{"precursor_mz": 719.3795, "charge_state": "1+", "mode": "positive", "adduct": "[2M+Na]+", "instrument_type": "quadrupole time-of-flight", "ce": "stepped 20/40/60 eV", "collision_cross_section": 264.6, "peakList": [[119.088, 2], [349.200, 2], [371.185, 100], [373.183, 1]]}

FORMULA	C21H24N4O
GROUPS	amide; nitrile; benzene ring; pyridine; piperazine
SMILES	c1(C(C)(C)CC(=O)N2CCN(c3cc(C#N)ccn3)CC2)ccccc1
